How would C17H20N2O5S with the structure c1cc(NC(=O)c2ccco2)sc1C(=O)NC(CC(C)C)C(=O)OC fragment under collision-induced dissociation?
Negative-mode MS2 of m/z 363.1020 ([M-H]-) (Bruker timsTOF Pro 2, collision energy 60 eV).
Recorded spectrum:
67.0191 : 23
80.9804 : 39
91.0300 : 13
92.0142 : 51
92.9985 : 16
95.9913 : 89
96.9993 : 100
98.9902 : 16
123.9861 : 95
126.9862 : 52
150.9977 : 20
161.0354 : 13
163.0099 : 35
170.9995 : 14
187.0532 : 12
188.0598 : 18
191.0039 : 32
192.0131 : 29
203.0822 : 51
208.0680 : 12
Collision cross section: 196.8
